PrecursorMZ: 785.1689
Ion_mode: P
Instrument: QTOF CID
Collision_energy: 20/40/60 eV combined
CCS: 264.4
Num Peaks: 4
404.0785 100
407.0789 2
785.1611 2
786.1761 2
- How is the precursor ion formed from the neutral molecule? [2M+Na]+
- Suggest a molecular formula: C18H15N5O3S
